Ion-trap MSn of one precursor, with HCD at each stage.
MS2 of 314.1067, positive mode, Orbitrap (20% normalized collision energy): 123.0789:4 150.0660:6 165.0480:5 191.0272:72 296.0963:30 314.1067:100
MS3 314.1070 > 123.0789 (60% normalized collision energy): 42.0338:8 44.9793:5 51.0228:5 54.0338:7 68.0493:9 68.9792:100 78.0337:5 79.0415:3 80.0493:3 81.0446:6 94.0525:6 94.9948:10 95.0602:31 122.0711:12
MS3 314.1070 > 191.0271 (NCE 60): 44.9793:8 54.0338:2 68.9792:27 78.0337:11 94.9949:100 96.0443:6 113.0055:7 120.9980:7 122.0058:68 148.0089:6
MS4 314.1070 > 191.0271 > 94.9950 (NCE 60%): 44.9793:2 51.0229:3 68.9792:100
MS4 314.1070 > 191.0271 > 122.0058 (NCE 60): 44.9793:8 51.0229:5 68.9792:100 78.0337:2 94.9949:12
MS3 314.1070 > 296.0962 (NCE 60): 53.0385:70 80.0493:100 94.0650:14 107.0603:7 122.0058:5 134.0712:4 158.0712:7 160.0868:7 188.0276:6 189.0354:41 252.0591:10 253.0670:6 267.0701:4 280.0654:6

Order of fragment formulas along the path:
C15H16N5OS+ -(C9H7N2OS)-> C6H9N3+
C15H16N5OS+ -(C6H9N3)-> C9H7N2OS+
C15H16N5OS+ -(H2O)-> C15H14N5S+
ADDUCT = [M+H]+
FORMULA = C15H15N5OS
SMILES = Cc1cc(CNC(=O)c2cc(-c3cccs3)nn2C)ncn1
